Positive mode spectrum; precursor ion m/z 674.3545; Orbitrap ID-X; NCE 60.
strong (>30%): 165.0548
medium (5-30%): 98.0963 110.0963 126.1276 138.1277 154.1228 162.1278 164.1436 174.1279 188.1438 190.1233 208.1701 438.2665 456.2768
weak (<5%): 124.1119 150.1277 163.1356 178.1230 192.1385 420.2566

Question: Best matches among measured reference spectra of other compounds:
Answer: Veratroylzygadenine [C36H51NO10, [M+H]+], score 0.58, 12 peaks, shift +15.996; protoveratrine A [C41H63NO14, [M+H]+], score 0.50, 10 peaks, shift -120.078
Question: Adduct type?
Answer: [M+H]+
Question: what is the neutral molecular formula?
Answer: C36H51NO11
Question: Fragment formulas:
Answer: 208.1701 C13H22NO+; 188.1438 C13H18N+; 165.0548 C9H9O3+; 162.1278 C11H16N+; 138.1277 C9H16N+
Question: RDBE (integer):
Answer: 12
Question: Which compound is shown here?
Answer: veratridine
Question: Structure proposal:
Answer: C1C2C3(O)CC45OC6(O)C(OC(=O)c7ccc(OC)c(OC)c7)CCC4(C)C6CCC5C3(O)CC(O)C2(O)C(C)(O)C2CCC(C)CN12
Question: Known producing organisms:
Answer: Zieria smithii, Zanthoxylum ovalifolium, Xanthorrhoea preissii, Santalum lanceolatum and 23 more
